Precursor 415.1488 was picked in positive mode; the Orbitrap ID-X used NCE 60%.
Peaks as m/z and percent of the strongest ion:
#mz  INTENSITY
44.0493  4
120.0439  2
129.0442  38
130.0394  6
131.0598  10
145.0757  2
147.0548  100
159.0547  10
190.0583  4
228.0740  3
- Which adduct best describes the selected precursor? [M+H]+
- Give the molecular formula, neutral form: C20H17F3N6O
- Top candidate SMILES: O=C(c1cnc2ccccc2n1)N1CC2CN(c3nccc(C(F)(F)F)n3)CC2C1
